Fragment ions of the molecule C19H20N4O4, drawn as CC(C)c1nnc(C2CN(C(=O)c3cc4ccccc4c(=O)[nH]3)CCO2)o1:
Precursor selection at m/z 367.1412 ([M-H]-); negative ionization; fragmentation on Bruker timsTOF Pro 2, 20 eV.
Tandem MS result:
111.057=0.40 C5H7N2O-
144.046=0.14 C9H6NO-
153.067=0.37 C7H9N2O2-
188.035=0.34
209.072=0.02 C13H9N2O-
211.089=0.03 C13H11N2O-
213.068=0.62 C12H9N2O2-
227.082=0.06 C13H11N2O2-
237.067=0.04 C14H9N2O2-
255.078=0.13 C14H11N2O3-
311.091=0.04
312.099=0.03
367.141=1.00 C19H19N4O4-
